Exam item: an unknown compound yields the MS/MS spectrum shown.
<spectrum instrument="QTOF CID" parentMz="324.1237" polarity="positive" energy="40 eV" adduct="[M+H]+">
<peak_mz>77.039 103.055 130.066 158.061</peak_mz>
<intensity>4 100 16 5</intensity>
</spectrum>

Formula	C19H17NO4
Smiles	O=C(O)CCc1ccc(OCc2coc(-c3ccccc3)n2)cc1
